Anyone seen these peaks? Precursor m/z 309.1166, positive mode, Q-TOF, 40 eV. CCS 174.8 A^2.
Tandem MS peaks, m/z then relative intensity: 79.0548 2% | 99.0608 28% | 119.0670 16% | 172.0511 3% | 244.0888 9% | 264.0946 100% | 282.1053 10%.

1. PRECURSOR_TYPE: [M+H]+
2. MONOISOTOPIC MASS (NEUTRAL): 308.1085
3. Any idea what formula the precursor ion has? C14H15F2N4O2+
4. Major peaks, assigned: 264.0946 C13H12F2N3O+; 119.0670 C6H9F2+; 99.0608 C6H8F+
5. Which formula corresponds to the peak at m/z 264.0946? C13H12F2N3O+
6. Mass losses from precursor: CH3NO (formamide (or NH3 + CO)) to 264.0946
7. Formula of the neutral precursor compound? C14H14F2N4O2
8. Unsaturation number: 9
9. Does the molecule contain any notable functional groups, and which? amide; pyridine
10. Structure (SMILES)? NC(=O)c1ccc(-c2noc(C3CCC(F)(F)CC3)n2)cn1
11. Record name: 5-[5-(4,4-difluorocyclohexyl)-1,2,4-oxadiazol-3-yl]pyridine-2-carboxamide
